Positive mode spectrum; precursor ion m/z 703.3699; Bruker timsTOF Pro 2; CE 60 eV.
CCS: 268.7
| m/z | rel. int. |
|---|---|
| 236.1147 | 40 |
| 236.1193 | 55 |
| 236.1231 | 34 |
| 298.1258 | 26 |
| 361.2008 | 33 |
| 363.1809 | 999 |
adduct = [2M+Na]+
neutral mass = 340.1899
formula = C19H24N4O2
rdbe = 10
groups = alcohol; urea; benzene ring; pyrazole
smiles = Cc1c(C2CC2)nn(-c2ccccc2)c1NC(=O)NCC1(O)CCC1
